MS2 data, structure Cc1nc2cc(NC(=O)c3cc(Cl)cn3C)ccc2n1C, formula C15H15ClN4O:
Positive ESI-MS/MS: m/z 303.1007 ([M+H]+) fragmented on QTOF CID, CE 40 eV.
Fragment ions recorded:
{"msms": [[142.006, 3, "C6H5ClNO+"], [147.056, 4], [147.080, 3], [160.088, 4, "C9H10N3+"], [161.095, 4], [162.103, 8, "C9H12N3+"], [173.059, 9], [188.082, 100, "C10H10N3O+"], [303.102, 4, "C15H16ClN4O+"]]}
Collision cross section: 177.3
